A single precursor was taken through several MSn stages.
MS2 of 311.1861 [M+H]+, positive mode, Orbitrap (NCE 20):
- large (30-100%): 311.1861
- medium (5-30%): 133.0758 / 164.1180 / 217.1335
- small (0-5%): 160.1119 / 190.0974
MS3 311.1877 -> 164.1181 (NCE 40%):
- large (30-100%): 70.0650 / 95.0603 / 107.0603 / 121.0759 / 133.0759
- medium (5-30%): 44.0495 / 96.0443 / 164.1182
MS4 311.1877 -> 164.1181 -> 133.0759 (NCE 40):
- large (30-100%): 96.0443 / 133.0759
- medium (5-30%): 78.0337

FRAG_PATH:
C18H23N4O+ -(C9H9NO)-> C9H14N3+ -(CH5N)-> C8H9N2+
- So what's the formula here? C18H22N4O
- Give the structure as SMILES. Cc1ccc(NC(=O)N(C)C2CN(c3ccccn3)C2)cc1C
